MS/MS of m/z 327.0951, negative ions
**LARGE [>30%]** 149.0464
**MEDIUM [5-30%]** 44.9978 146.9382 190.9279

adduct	[M+HCOO]-
neutral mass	282.0964
candidate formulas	C10H20FN2O2PS (+0.7 ppm), C11H14N4O5 (+1.7 ppm), C8H15FN4O6 (-2.4 ppm), C9H16F2N4O2S (+2.5 ppm), C14H19ClN2S (+4.1 ppm); 15 CHNOPSFCl formulas within 5 ppm
formula	C11H14N4O5
class	Nucleosides, nucleotides, and analogues > Purine nucleosides
smiles	Cn1cnc2c(ncn2C2OC(CO)C(O)C2O)c1=O
name	1-Methylinosine
instrument	Orbitrap ID-X
collision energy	NCE 20
